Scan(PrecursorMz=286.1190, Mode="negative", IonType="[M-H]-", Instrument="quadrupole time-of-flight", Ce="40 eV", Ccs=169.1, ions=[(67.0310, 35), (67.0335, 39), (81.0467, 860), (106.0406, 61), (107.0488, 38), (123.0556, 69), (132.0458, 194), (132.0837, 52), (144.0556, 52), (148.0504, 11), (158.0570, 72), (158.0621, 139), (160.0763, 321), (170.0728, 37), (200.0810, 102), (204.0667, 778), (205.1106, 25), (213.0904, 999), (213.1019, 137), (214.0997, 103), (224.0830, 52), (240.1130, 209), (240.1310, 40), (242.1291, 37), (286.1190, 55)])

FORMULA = C15H17N3O3
SMILES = CC(Cc1ccc(NC(=O)c2cncn2C)cc1)C(=O)O
